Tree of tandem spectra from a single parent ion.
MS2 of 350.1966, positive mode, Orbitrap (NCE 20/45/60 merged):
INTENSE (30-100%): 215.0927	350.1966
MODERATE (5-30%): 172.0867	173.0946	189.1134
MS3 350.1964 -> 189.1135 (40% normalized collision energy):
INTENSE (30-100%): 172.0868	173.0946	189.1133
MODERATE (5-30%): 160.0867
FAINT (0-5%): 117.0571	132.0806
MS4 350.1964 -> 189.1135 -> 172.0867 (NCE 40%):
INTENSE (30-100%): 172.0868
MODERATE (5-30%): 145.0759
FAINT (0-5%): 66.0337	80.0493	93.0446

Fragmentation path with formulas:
C20H24N5O+ -(C10H11NO)-> C10H13N4+ -(H3N)-> C10H10N3+
Question: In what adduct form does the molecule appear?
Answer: [M+H]+
Question: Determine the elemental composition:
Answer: C20H23N5O
Question: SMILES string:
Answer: C(=O)(NCCCc1ccccc1)NCc1cc(-c2cccnc2)nn1C
